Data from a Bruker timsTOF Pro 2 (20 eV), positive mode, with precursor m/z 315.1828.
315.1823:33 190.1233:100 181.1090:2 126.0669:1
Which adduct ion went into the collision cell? [M+H]+
Predicted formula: C17H22N4O2
Which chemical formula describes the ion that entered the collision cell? C17H23N4O2+
What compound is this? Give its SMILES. Cc1ccccc1C1CN(Cc2nnc3n2CCOC3)CCO1
